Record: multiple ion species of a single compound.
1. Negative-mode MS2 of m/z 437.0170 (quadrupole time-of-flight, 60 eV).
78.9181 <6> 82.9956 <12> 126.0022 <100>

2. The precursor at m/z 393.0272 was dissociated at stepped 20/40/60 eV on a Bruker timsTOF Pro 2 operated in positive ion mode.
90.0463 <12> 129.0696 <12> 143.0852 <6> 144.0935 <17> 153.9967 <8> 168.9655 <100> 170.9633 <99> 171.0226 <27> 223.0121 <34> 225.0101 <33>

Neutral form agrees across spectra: 392.0188 from 437.0170 as [M+HCOO]-; 392.0199 from 393.0272 as [M+H]+.
{"formula": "C17H17BrN2O2S", "fragments": "from the [M+HCOO]- precursor, 126.0022 C5H4NOS-, 82.9956 C4H3S-, 78.9181 Br-", "smiles": "c1cc(Br)ccc1C(NC(=O)c1cc(C(N)=O)cs1)C1CCC1"}
